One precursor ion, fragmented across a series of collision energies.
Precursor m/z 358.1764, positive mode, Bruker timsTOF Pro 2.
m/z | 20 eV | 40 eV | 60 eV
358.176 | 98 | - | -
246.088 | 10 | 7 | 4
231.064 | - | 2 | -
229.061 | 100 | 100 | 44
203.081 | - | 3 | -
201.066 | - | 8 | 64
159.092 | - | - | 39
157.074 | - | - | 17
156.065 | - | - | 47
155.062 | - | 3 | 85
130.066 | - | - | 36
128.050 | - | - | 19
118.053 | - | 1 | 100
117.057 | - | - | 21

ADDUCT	[M+H]+
FRAGMENTS	229.061 C12H9N2O3+; 201.066 C11H9N2O2+; 159.092 C10H11N2+; 155.062 C10H7N2+; 130.066 C9H8N+; 128.050 C9H6N+
FORMULA	C19H23N3O4
SMILES	N(C(=O)c1ccc(-n2ncc(C(=O)O)c2C)cc1)C(C)C1CCOCC1
NAME	5-methyl-1-(4-{[1-(oxan-4-yl)ethyl]carbamoyl}phenyl)-1H-pyrazole-4-carboxylic acid
